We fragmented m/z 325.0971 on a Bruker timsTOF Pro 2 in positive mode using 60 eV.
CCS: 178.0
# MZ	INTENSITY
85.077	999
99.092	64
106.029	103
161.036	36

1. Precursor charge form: [M+H]+
2. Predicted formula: C13H16N4O4S
3. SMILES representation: CC1CN(S(=O)(=O)c2ccc3[nH]c(=O)[nH]c(=O)c3c2)CCN1
4. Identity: 6-[(3-methylpiperazin-1-yl)sulfonyl]-1,2,3,4-tetrahydroquinazoline-2,4-dione
